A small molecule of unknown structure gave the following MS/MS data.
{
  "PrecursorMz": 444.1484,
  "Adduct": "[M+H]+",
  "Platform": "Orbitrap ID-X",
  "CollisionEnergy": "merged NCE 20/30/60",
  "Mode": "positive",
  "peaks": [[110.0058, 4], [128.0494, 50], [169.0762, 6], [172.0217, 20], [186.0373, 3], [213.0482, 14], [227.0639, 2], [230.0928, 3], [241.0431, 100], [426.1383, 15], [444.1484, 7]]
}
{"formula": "C24H21N5O2S", "smiles": "Cc1nn(-c2ccccc2)c2sc(C(=O)Nc3c(C)n(C)n(-c4ccccc4)c3=O)cc12"}
